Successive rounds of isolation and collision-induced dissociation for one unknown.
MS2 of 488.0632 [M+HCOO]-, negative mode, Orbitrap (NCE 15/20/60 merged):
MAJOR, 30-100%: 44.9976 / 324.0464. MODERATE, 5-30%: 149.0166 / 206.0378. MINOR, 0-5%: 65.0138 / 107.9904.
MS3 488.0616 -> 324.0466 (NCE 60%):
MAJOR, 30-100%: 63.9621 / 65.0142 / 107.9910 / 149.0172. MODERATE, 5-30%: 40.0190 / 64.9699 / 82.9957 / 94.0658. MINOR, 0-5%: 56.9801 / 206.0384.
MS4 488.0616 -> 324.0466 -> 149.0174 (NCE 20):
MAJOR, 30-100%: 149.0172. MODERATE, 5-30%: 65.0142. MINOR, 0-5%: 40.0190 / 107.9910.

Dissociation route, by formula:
C18H22N3O7S3- -(C5H8O4S)-> C13H14N3O3S2- -(C6H9NO3S)-> C7H5N2S-
Formula: C17H21N3O5S3
Smiles: CN(C(=O)c1cc(-c2cccs2)n(C2CCS(=O)(=O)C2)n1)C1CCS(=O)(=O)C1
